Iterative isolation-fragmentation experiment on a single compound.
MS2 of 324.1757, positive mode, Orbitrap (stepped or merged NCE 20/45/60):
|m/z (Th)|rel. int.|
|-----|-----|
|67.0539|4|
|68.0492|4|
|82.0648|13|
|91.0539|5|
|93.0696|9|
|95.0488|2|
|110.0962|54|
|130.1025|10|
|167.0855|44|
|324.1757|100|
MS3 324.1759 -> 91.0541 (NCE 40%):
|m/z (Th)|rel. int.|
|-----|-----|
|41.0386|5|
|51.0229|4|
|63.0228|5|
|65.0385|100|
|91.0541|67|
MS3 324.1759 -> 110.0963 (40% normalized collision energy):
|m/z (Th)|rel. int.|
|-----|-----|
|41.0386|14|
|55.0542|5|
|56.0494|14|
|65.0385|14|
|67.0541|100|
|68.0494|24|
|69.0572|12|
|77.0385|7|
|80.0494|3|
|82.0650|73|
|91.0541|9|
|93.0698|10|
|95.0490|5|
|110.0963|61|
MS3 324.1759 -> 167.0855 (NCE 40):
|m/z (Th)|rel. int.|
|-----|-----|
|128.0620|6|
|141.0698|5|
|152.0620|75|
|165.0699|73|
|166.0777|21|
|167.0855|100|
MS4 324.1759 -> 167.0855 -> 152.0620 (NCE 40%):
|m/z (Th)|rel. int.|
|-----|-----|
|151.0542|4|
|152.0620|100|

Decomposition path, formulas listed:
C21H23FNO+ -(C14H16FNO)-> C7H7+
C21H23FNO+ -(C14H11FO)-> C7H12N+
C21H23FNO+ -(C8H12FNO)-> C13H11+ -(CH3)-> C12H8+
What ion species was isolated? [M+H]+
Give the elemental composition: C21H22FNO
Connectivity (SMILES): C1CC2CC(F)CC1N2C(=O)Cc1ccc(-c2ccccc2)cc1
